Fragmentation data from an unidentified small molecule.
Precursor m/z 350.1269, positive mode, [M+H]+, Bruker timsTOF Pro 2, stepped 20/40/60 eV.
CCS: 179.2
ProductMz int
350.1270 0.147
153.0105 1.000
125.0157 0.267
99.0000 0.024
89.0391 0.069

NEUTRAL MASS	349.1193
PRECURSOR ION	C17H21ClN3O3+
FRAGMENTS	153.0105 C8H6ClO+; 125.0157 C7H6Cl+; 89.0391 C7H5+
DIAGNOSTIC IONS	125.0157 = chlorobenzyl
FORMULA	C17H20ClN3O3
RDBE	9
GROUPS	amide, benzene ring, morpholine, aryl chloride
SMILES	Cc1ccc(C(=O)N2CCOC(c3nnc(C(C)C)o3)C2)c(Cl)c1
